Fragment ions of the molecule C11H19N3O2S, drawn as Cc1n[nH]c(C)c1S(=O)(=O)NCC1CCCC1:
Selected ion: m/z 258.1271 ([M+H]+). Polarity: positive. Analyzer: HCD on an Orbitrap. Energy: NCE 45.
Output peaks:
**BIG PEAKS (above 30% of base peak)** 97.0760 [C5H9N2+]
**MID-SIZE PEAKS (5-30%)** 54.0338 [C3H4N+]	55.0542 [C4H7+]	83.0855 [C6H11+]	96.0682 [C5H8N2+]	111.0552	141.0117 [C5H5N2OS+]	159.0223 [C5H7N2O2S+]	176.0489 [C5H10N3O2S+]	258.1273 [C11H20N3O2S+]
**SMALL PEAKS (below 5%)** 42.0339 [C2H4N+]	56.0495 [C3H6N+]	95.0603 [C5H7N2+]	100.1120 [C6H14N+]
